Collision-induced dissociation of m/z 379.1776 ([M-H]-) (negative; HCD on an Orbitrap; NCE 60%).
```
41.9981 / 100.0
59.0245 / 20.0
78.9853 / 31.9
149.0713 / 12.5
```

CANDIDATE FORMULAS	C21H24N4O3 (+0.1 ppm), C18H33FO3S2 (-1.7 ppm), C15H30Cl2N6O (-2.5 ppm); 35 CHNOPSFCl formulas within 5 ppm
FORMULA	C21H24N4O3
FRAGMENTS	149.0713 C8H9N2O-, 59.0245 CH3N2O-, 41.9981 CNO-
GROUPS	amide, lactam, urea, benzene ring
SMILES	NC(=O)NCc1ccc(C(=O)NCC2CC(=O)N(Cc3ccccc3)C2)cc1
